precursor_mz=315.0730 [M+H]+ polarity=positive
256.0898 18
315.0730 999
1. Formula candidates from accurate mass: C7H15F4N2O5P (+0.8 ppm), C15H14N4S2 (-0.8 ppm), C10H18O9S (-4.6 ppm); 36 CHNOPSFCl formulas within 5 ppm
2. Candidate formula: C15H14N4S2
3. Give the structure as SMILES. c12c(sc3ncnc(Sc4nc(C)cc(C)n4)c13)CCC2
4. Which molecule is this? 4-[(4,6-dimethyl-2-pyrimidinyl)sulfanyl]-6,7-dihydro-5H-cyclopenta[4,5]thieno[2,3-d]pyrimidine
5. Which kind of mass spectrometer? Orbitrap ID-X
6. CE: 20% (normalized)
